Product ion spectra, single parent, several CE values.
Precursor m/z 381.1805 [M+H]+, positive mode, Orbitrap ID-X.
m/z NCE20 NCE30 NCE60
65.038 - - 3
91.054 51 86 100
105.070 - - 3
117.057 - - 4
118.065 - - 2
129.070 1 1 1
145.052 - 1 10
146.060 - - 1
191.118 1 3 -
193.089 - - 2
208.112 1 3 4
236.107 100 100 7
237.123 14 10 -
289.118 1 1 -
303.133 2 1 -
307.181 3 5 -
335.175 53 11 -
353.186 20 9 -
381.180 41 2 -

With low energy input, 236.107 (C16H14NO+) is the prominent product ion; with high energy input, 91.054 (C7H7+) is.
{"formula": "C22H24N2O4", "smiles": "CC(C)C(NC(=O)Cn1ccc2cc(OCc3ccccc3)ccc21)C(=O)O"}
